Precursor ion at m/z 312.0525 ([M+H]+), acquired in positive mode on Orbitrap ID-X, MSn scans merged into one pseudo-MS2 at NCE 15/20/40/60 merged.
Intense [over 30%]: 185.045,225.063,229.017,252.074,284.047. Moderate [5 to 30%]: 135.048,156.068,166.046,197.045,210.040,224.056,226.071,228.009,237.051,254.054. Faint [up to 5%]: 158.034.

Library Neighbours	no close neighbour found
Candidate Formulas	C12H8F3N5S (-0.1 ppm), C14H14FNO2S2 (+0.7 ppm), C7H11F5N3O3P (-1.9 ppm), C11H15F2NO3S2 (-3.0 ppm), C7H12ClFN7O2P (-3.3 ppm); 36 CHNOPSFCl formulas within 5 ppm
Formula	C12H8F3N5S
Fragments	229.017 C10H6F3NS+, 228.009 C10H5F3NS+, 197.045 C10H6F3N+
Rdbe	10
Smiles	c1(Sc2ccnc3cc(C(F)(F)F)ccc23)nnnn1C
